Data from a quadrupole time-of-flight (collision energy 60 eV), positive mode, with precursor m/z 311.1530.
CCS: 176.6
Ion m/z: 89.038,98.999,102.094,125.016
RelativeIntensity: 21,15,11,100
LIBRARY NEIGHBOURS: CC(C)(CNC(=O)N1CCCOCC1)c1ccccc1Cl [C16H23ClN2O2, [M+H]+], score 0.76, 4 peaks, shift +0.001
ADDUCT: [M+H]+
NEUTRAL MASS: 310.1448
FORMULA: C16H23ClN2O2
FRAGMENTS: 125.016 C7H6Cl+, 89.038 C7H5+
SMILES: c1(Cl)ccc(CN2CCC(N(CC)CC(=O)O)CC2)cc1
